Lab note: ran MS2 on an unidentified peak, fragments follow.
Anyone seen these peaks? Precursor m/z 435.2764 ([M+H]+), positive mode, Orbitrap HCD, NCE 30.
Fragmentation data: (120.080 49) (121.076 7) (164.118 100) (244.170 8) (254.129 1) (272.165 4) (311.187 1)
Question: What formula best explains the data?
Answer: C26H34N4O2
Question: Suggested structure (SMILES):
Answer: c1ccccc1CC(NC(=O)CC1CCCCC1)C(=O)N1CCN(c2ccccn2)CC1
Question: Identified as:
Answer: 2-CYCLOHEXYL-N-{1-OXO-3-PHENYL-1-[4-(PYRIDIN-2-YL)PIPERAZIN-1-YL]PROPAN-2-YL}ACETAMIDE
